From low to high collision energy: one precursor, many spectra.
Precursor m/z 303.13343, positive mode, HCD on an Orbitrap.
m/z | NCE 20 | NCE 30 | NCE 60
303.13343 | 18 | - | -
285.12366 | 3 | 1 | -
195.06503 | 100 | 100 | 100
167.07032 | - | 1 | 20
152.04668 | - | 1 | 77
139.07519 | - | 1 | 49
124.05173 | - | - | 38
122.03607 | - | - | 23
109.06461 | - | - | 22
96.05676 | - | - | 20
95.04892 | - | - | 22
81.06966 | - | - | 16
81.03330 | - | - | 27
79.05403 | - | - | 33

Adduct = [M+H]+
Formula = C16H18N2O4
Smiles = COc1cc(C(=O)NCc2ccccn2)cc(OC)c1OC
